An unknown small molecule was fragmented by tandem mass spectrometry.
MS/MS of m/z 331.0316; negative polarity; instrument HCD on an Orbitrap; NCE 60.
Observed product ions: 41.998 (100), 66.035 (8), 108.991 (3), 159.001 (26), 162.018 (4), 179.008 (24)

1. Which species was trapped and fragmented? [M+Cl]-
2. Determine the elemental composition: C10H11F3N2O5
3. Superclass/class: Nucleosides, nucleotides, and analogues > Pyrimidine nucleosides > Pyrimidine 2-deoxyribonucleosides
4. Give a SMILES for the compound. O=c1[nH]c(=O)n(C2CC(O)C(CO)O2)cc1C(F)(F)F
5. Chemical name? Trifluridine
